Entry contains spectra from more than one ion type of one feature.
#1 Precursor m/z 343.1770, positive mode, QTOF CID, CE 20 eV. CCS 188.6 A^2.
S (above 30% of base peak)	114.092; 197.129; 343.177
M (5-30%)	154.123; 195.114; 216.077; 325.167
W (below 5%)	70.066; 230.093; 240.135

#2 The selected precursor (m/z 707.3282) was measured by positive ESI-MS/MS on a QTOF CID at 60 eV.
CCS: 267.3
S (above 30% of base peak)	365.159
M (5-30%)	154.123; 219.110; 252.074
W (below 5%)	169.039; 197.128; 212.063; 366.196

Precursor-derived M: 342.1697 from 343.1770 as [M+H]+, 342.1695 from 707.3282 as [2M+Na]+.
Deduce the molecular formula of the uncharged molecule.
C18H22N4O3
Interpreted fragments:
from the [2M+Na]+ precursor, 365.159 C18H22N4NaO3+, 252.074 C12H11N3NaO2+, 219.110 C10H16N2NaO2+, 154.123 C9H16NO+
Please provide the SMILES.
C1(CNC(=O)c2nnc(-c3ccccc3)o2)CCN1C1CCOCC1
Identified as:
N-{[1-(oxan-4-yl)azetidin-2-yl]methyl}-5-phenyl-1,3,4-oxadiazole-2-carboxamide
